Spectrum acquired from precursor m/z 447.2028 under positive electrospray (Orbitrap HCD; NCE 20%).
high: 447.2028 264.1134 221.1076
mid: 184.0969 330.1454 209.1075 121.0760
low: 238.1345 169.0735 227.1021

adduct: [M+H]+
neutral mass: 446.1954
candidate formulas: C25H26N4O4 (+0.3 ppm), C18H23F5N8 (-2.4 ppm), C14H28F2N6O8 (+4.2 ppm); 91 CHNOPSFCl formulas within 5 ppm
formula: C25H26N4O4
precursor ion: C25H27N4O4+
fragments: 330.1454 C17H20N3O4+, 264.1134 C16H14N3O+, 221.1076 C15H13N2+, 209.1075 C14H13N2+, 184.0969 C9H14NO3+
name: 1-[2-(1H-INDOL-3-YL)-2-(PYRIDIN-3-YL)ETHYL]-3-(3,4,5-TRIMETHOXYPHENYL)UREA
smiles: COc1cc(NC(=O)NCC(c2cccnc2)c2c[nH]c3ccccc23)cc(OC)c1OC
